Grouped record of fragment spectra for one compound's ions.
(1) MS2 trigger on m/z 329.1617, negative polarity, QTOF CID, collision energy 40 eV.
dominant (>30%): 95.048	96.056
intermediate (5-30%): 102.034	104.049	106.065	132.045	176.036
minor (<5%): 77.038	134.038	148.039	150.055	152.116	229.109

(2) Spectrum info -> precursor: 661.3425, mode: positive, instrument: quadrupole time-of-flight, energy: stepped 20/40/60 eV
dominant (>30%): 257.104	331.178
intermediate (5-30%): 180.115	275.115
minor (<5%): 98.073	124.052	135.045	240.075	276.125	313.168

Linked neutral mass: 330.1690 from 329.1617 as [M-H]-, 330.1676 from 661.3425 as [2M+H]+
Q: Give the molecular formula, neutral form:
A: C17H22N4O3
Q: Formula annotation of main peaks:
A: from the [M-H]- precursor, 176.036 C9H6NO3-, 132.045 C8H6NO-, 106.065 C7H8N-, 104.049 C7H6N-, 96.056 C4H6N3-
Q: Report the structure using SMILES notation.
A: CCC(C)n1ncc(NC(=O)NCc2cccc(C(=O)O)c2)c1C
